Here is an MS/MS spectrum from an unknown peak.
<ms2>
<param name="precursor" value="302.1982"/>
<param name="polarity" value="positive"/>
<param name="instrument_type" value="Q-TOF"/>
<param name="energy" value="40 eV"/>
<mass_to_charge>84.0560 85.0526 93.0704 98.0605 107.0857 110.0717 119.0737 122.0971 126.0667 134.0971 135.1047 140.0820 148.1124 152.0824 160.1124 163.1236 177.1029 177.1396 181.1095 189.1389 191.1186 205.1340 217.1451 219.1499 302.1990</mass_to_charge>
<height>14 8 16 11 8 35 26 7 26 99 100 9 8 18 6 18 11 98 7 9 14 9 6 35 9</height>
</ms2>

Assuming [M+H]+, what neutral mass results? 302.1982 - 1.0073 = 301.1909 Da.
Considering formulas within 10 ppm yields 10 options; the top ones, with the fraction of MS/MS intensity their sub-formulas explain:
C13H24FN5O2 -1.6 ppm, 85%
C16H23N5O +2.2 ppm, 100%
C14H28N3O2P -3.3 ppm, 85%
C13H27N5OS -9.0 ppm, 85%
With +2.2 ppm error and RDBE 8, C16H23N5O fits the fragments better than the alternatives.
Main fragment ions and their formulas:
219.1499 C13H19N2O+, loss of C3H5N3
177.1396 C11H17N2+, loss of C5H7N3O
163.1236 C10H15N2+, loss of C6H9N3O
152.0824 C7H10N3O+, loss of C9H14N2
135.1047 C9H13N+, loss of C7H11N4O
134.0971 C9H12N+, loss of C7H12N4O
126.0667 C5H8N3O+, loss of C11H16N2
119.0737 C8H9N+, loss of C8H15N4O
110.0717 C5H8N3+, loss of C11H16N2O
Product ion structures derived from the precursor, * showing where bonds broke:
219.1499 *C1CN(Cc2cccc(C(C)C)n2)CCO1
152.0824 *CCOC(C*)c1nncn1C
135.1047 *Cc1cccc(C(C)C)n1
134.0971 *Cc1cccc(C(C)C)n1
Identified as CC(C)c1cccc(CN2CCOC(c3nncn3C)C2)n1 (molecular formula C16H23N5O).
